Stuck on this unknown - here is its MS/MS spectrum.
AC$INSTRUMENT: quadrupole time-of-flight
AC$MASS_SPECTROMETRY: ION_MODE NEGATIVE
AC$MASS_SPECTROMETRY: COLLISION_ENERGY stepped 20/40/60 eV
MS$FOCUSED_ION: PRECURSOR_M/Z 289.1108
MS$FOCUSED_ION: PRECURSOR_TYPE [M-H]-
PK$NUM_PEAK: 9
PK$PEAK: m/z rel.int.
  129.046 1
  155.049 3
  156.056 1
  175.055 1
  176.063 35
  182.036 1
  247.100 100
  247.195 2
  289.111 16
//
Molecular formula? C14H15FN4O2
Annotation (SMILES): CC(=O)N(C)CC(=O)Nc1ccc(-n2cccn2)c(F)c1
